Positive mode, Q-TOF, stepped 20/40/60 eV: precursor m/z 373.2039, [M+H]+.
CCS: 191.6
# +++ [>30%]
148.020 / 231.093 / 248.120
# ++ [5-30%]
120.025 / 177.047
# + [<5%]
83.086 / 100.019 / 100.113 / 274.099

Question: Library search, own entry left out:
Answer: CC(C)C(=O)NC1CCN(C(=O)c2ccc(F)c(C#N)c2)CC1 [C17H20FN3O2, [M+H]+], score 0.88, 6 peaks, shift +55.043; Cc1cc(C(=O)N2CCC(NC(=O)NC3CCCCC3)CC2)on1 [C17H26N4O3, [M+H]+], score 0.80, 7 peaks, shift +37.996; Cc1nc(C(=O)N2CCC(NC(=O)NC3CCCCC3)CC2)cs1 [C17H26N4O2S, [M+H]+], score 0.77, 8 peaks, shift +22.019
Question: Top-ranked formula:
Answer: C20H25FN4O2
Question: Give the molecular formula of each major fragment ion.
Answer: 248.120 C13H15FN3O+, 231.093 C13H12FN2O+, 148.020 C8H3FNO+
Question: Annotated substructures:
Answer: amide, nitrile, urea, benzene ring, piperidine, aryl fluoride
Question: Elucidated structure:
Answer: O=C(NC1CCCCC1)NC1CCN(C(=O)c2ccc(F)c(C#N)c2)CC1
